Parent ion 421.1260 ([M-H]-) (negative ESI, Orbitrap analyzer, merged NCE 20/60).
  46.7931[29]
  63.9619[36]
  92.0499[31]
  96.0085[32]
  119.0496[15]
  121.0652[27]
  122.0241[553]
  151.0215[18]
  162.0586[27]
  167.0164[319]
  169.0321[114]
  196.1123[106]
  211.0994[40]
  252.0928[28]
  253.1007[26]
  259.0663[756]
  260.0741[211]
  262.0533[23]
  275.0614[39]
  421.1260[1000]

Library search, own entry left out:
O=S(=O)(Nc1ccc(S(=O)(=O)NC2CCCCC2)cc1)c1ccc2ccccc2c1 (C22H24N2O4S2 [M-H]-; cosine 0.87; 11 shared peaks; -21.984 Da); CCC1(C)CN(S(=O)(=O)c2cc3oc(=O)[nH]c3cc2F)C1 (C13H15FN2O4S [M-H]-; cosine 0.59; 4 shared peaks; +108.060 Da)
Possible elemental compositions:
C12H28ClN4O8P (-0.1 ppm), C20H26N2O4S2 (-0.3 ppm), C16H30F3O3PS2 (+1.6 ppm), C12H23Cl2F3N8O (+2.1 ppm), C16H19F5N6S (+4.9 ppm); 112 CHNOPSFCl formulas within 5 ppm
Which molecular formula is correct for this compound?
C20H26N2O4S2
Key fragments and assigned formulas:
260.0741 C14H14NO2S-; 259.0663 C14H13NO2S-; 169.0321 C8H9O2S-; 167.0164 C8H7O2S-; 92.0499 C6H6N-; 63.9619 O2S-
Give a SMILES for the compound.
Cc1ccc(C)c(S(=O)(=O)Nc2ccc(S(=O)(=O)NC3CCCCC3)cc2)c1
